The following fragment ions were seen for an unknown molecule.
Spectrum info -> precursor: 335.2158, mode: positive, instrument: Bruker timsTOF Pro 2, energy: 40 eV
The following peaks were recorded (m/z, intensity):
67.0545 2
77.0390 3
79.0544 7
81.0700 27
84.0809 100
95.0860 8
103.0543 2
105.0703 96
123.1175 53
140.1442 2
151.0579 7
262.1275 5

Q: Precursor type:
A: [M+H]+
Q: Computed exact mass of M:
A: 334.2079
Q: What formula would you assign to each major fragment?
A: 123.1175 C9H15+; 105.0703 C8H9+; 84.0809 C5H10N+
Q: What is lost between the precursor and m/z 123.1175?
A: C10H16N2OS
Q: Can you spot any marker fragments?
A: 84.0809 = tetrahydropyridinium (piperidine type); 77.0390 = phenyl
Q: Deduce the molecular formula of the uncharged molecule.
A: C19H30N2OS
Q: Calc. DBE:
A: 6
Q: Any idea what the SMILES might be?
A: Cc1cccc(CSCC(=O)NC2CC(C)(C)NC(C)(C)C2)c1
Q: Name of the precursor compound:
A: 2-{[(3-methylphenyl)methyl]sulfanyl}-N-(2,2,6,6-tetramethylpiperidin-4-yl)acetamide
